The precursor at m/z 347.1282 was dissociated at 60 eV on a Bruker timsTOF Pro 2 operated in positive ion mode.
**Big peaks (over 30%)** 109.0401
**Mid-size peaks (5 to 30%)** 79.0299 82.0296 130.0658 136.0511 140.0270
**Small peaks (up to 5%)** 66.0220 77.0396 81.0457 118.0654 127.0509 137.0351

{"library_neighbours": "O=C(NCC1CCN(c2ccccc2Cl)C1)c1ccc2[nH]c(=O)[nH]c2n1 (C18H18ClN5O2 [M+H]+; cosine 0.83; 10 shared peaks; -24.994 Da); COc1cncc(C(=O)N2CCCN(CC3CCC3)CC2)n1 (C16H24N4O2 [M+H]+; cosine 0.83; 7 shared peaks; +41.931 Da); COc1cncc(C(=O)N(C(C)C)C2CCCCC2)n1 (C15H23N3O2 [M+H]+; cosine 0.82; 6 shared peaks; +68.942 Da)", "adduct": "[M+H]+", "candidate_formulas": "C10H19ClN10S (+1.7 ppm), C13H28FO3PS2 (+2.2 ppm), C17H19ClN4O2 (+3.7 ppm), C9H20F2N6O4S (-7.4 ppm); 85 CHNOPSFCl formulas within 10 ppm", "formula": "C17H19ClN4O2", "smiles": "COc1cncc(C(=O)N2CCCN(c3ccccc3Cl)CC2)n1", "name": "1-(2-chlorophenyl)-4-(6-methoxypyrazine-2-carbonyl)-1,4-diazepane"}
